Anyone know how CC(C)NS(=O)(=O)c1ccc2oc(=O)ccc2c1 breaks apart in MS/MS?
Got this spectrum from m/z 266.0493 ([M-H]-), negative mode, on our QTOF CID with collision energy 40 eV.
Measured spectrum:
105.9975 7
108.0031 10
116.0501 3
117.0340 27
145.0296 100
158.0609 5
160.0401 5
162.9856 5
163.9935 76
191.9881 25
208.9899 6
266.0490 9
CCS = 164.9
